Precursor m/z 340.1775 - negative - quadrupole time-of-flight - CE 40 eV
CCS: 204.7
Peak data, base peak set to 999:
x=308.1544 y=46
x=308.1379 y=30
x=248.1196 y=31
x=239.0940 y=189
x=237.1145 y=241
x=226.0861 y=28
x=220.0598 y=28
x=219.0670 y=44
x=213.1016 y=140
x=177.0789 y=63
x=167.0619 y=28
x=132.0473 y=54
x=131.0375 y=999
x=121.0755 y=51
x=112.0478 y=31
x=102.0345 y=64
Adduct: [M-H]-
Formula: C18H23N5O2
Smiles: COCc1n[nH]c(C2CCCCN2Cc2cc(C#N)ccc2OC)n1
